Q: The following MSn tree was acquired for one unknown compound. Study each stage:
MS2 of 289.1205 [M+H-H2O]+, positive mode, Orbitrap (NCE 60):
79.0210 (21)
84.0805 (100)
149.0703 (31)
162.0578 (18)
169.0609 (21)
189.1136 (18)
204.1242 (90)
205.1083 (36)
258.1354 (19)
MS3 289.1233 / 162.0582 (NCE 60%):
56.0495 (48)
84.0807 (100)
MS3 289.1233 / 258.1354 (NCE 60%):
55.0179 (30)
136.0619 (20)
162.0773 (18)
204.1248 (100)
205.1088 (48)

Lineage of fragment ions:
C12H21N2O4S+, minus C6H9NO2 gives C6H12NO2S+
{"formula": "C12H22N2O5S", "smiles": "CCCN(CC(=O)O)C(=O)C1CCN(S(C)(=O)=O)CC1"}
